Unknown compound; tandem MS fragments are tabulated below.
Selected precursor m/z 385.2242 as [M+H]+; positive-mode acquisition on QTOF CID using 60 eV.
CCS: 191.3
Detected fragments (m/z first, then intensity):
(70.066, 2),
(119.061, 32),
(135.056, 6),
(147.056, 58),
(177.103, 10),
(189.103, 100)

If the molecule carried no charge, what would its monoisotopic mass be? 384.2161. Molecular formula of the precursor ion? C21H29N4O3+. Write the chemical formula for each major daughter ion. 189.103 C11H13N2O+, 177.103 C10H13N2O+, 147.056 C8H7N2O+, 135.056 C7H7N2O+, 119.061 C7H7N2+. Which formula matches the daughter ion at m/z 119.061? C7H7N2+. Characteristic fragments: 70.066 = pyrrolinium (proline/pyrrolidine immonium). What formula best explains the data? C21H28N4O3. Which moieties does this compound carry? amide; benzene ring; pyrrolidine; imidazole. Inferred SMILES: CCCn1c(=O)n(CCC(=O)N2CCCC2C(=O)NC2CC2)c2ccccc21.
